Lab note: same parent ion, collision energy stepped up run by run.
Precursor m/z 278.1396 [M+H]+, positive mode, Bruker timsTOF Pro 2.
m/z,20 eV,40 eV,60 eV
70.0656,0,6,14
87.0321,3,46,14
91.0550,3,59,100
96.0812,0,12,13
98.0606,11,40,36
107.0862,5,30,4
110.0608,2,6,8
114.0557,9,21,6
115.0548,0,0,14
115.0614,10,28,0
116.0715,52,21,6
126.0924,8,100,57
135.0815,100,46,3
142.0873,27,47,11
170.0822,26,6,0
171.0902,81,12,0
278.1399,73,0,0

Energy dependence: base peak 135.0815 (C9H11O+) at low CE -> 91.0550 (C7H7+) at high CE.
FRAGMENTS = 171.0902 C8H13NO3+, 170.0822 C8H12NO3+, 142.0873 C7H12NO2+, 135.0815 C9H11O+, 126.0924 C7H12NO+, 116.0715 C5H10NO2+, 115.0548 C9H7+, 114.0557 C5H8NO2+
FORMULA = C15H19NO4
SMILES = Cc1ccc(OC(C)C(=O)N2CCC(C(=O)O)C2)cc1
